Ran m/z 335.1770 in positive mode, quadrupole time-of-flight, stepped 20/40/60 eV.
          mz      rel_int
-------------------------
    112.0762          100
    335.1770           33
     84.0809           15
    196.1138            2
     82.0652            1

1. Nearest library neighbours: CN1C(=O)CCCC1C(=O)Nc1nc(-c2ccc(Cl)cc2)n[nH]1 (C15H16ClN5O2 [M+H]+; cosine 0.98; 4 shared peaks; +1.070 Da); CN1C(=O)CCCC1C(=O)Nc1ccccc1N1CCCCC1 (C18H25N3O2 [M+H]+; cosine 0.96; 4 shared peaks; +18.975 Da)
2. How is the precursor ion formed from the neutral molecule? [M+H]+
3. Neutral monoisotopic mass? 334.1693
4. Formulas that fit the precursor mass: C18H23FN2O3 (+1.4 ppm), C8H21F3N8O3 (+2.6 ppm), C17H28ClFO3 (-4.1 ppm); 38 CHNOPSFCl formulas within 10 ppm
5. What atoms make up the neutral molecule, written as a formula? C18H23FN2O3
6. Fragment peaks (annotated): 112.0762 C6H10NO+, 84.0809 C5H10N+
7. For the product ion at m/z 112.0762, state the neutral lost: C12H14FNO2
8. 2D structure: CC1C(c2cccc(F)c2)OCCN1C(=O)C1CCCC(=O)N1C
